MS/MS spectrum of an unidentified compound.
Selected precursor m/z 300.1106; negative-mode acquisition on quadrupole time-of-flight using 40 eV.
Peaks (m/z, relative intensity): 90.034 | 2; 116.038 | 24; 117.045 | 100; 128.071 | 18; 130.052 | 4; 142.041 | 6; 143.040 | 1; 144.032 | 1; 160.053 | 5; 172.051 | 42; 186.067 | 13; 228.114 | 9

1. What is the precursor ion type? [M-H]-
2. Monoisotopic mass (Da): 301.1175
3. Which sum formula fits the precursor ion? C14H14N5O3-
4. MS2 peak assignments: 130.052 C5H8NO3-; 128.071 C6H10NO2-
5. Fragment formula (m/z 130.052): C5H8NO3-
6. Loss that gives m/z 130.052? C9H6N4
7. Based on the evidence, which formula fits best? C14H15N5O3
8. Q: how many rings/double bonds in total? 10
9. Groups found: carboxylic acid, amide, benzene ring, piperidine
10. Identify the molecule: 1-[4-(1H-1,2,3,4-tetrazol-1-yl)benzoyl]piperidine-3-carboxylic acid
11. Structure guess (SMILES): O=C(O)C1CCCN(C(=O)c2ccc(-n3cnnn3)cc2)C1
